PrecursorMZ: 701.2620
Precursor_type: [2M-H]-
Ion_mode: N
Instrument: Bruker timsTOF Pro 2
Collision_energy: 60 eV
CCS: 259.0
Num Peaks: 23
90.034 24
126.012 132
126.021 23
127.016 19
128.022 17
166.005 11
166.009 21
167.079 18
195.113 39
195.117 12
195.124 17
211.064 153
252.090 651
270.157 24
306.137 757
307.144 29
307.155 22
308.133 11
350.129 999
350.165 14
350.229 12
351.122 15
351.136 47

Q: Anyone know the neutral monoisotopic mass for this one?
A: 351.1350
Q: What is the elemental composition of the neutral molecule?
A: C17H22ClN3O3
Q: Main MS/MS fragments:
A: 350.129 C17H21ClN3O3-; 306.137 C16H21ClN3O-; 252.090 C12H15ClN3O-; 211.064 C10H12ClN2O-; 126.012 C6H5ClN-
Q: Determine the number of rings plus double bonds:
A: 8
Q: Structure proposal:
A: O=C(CN1CCN(C(C(=O)O)C2CC2)CC1)Nc1ccccc1Cl
